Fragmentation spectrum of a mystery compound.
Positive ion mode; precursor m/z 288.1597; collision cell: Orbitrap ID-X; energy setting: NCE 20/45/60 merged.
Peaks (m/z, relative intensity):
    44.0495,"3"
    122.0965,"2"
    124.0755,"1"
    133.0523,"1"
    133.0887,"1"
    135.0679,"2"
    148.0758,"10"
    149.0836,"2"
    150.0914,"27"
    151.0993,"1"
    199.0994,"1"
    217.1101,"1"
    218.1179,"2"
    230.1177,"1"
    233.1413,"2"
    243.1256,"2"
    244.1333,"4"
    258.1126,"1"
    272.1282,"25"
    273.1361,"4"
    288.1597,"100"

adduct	[M+H]+
formula	C17H21NO3
groups	ketone, methoxy, benzene ring
name	D7-Mesembrenone
smiles	COc1ccc(C23CCC(=O)C=C2N(C)CC3)cc1OC
